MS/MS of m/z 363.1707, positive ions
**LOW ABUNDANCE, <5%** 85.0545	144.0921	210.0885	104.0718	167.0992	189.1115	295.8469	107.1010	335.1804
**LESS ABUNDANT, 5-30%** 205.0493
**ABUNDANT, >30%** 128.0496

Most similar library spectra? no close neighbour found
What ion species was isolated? [M+H]+
What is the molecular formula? C22H22N2O3
Assign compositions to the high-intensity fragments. 144.0921 C11H12+, 128.0496 C9H6N+
Ring/double-bond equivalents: 13
Connectivity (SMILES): COc1ccc2c(c1)CCCN(C(=O)Cn1ccc3ccccc3c1=O)C2
Which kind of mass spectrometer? Bruker timsTOF Pro 2
Collision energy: 60 eV
CCS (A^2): 250.5
